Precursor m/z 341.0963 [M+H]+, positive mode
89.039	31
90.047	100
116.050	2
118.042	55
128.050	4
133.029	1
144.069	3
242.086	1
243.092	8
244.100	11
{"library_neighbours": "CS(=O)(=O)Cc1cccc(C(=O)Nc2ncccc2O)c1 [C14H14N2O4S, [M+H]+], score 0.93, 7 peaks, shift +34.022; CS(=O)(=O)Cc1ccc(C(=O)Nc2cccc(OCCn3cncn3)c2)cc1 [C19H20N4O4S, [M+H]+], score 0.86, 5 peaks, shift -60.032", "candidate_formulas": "C18H16N2O3S (+2.5 ppm), C23H13FO2 (-2.7 ppm), C13H16F4N2O2S (+6.4 ppm), C20H17ClO3 (+7.1 ppm), C8H17F4N4O4P (-9.8 ppm); 97 CHNOPSFCl formulas within 10 ppm", "formula": "C18H16N2O3S", "precursor_ion": "C18H17N2O3S+", "smiles": "CS(=O)(=O)Cc1ccc(C(=O)Nc2cccc3cccnc23)cc1", "instrument": "Bruker timsTOF Pro 2", "collision_energy": "60 eV", "ccs": "184.7"}
